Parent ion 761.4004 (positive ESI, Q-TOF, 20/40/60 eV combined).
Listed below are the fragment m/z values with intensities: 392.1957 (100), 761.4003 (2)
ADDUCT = [2M+Na]+
FORMULA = C21H27N3O3
PRECURSOR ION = C42H54N6NaO6+
